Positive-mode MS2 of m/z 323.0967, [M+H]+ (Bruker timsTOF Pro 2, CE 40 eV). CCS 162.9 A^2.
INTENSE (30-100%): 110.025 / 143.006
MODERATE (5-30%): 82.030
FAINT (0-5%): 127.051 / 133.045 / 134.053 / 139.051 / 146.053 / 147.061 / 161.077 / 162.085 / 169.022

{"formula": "C16H16ClFN2O2", "smiles": "Cc1cc(C(=O)N2CCCC2Cc2c(F)cccc2Cl)on1"}
